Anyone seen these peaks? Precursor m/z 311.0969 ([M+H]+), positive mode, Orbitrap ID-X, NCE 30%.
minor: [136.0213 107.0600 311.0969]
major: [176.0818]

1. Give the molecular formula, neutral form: C16H14N4OS
2. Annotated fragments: 176.0818 C9H10N3O+, 136.0213 C7H6NS+
3. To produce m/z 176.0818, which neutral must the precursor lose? C7H5NS
4. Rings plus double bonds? 12
5. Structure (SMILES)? c1cccnc1N1CC(NC(=O)c2nc3ccccc3s2)C1
